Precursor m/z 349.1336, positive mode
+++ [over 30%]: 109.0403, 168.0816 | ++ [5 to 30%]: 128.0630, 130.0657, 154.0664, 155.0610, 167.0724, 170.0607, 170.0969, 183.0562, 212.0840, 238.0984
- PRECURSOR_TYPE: [M+H]+
- Molecular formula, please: C16H20N4O3S
- Peak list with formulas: 238.0984 C14H12N3O+; 183.0562 C11H7N2O+; 130.0657 C9H8N+; 109.0403 C5H5N2O+
- What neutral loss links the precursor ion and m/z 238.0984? C2H9NO2S
- What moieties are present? amide, sulfonamide, benzene ring, pyrazole
- Top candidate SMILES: CN(C)S(=O)(=O)c1ccc2c(c1)N(C(=O)c1ccnn1C)CCC2
- Instrument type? Bruker timsTOF Pro 2
- CE: 60 eV
- CCS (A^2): 175.9
